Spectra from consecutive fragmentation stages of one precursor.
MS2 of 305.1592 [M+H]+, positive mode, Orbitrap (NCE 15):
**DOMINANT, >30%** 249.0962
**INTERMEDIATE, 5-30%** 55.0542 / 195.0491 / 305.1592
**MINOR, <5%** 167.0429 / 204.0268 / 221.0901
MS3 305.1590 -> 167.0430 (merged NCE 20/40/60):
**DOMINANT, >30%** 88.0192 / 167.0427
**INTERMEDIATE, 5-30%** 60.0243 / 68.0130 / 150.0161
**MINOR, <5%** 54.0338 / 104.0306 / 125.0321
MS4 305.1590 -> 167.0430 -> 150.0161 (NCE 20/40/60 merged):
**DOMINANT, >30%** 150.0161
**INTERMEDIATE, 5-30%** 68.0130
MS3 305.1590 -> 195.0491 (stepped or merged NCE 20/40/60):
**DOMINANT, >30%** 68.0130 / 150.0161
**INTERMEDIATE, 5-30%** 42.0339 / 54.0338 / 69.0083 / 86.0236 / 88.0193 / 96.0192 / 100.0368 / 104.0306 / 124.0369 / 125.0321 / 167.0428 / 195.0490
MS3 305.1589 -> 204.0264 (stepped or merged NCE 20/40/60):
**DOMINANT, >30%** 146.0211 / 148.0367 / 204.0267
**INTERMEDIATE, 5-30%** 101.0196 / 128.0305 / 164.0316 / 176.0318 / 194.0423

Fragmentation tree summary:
C13H20F3N4O+ -(C8H14)-> C5H6F3N4O+
1. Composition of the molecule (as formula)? C13H19F3N4O
2. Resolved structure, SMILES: CC(C)(C)n1cc(C(=O)N(CC(F)(F)F)C2CCC2)nn1
